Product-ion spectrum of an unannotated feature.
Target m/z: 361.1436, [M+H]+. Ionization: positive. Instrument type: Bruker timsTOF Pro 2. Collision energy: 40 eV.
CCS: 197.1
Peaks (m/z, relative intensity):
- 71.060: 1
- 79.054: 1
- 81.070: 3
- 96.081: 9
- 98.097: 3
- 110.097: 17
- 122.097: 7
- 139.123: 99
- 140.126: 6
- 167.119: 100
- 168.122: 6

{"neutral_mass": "360.1353", "precursor_ion": "C18H22ClN4O2+", "fragments": "167.119 C9H15N2O+; 139.123 C8H15N2+; 122.097 C8H12N+; 110.097 C7H12N+; 96.081 C6H10N+", "formula": "C18H21ClN4O2", "rdbe": "10", "groups": "amide, lactam, tertiary amine, nitrile, benzene ring, piperazine, aryl chloride", "smiles": "C1CCC2NC(=O)CN(CCC(=O)Nc3ccc(C#N)c(Cl)c3)C2C1"}
